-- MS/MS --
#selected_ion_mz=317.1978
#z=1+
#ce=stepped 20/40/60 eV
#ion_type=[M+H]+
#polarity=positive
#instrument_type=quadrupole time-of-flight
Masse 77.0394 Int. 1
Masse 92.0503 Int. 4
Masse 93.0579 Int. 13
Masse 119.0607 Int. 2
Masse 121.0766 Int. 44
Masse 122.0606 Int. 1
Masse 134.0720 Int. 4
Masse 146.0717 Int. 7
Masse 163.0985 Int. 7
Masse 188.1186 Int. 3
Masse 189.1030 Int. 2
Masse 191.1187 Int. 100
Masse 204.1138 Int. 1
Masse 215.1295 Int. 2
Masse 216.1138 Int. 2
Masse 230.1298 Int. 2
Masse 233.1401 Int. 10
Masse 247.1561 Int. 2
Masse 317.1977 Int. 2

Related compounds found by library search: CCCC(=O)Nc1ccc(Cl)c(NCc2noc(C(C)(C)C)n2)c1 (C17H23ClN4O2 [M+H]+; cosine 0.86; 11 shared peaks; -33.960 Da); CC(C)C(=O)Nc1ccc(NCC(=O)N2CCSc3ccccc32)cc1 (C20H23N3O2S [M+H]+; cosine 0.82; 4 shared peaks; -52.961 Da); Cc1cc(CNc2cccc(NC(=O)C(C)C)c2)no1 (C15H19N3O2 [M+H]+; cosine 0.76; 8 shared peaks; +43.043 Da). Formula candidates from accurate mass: C17H24N4O2 (+1.9 ppm), C15H29N2O3P (-3.3 ppm), C16H29ClN2O2 (-3.9 ppm), C10H21FN10O (+6.8 ppm); 18 CHNOPSFCl formulas within 10 ppm. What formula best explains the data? C17H24N4O2. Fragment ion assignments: 233.1401 C12H17N4O+, 191.1187 C11H15N2O+, 163.0985 C8H11N4+, 146.0717 C8H8N3+, 134.0720 C7H8N3+, 121.0766 C7H9N2+, 93.0579 C6H7N+, 92.0503 C6H6N+. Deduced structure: O=C(CCC)Nc1cccc(NCc2noc(CC(C)C)n2)c1. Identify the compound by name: N-[3-({[5-(2-methylpropyl)-1,2,4-oxadiazol-3-yl]methyl}amino)phenyl]butanamide.
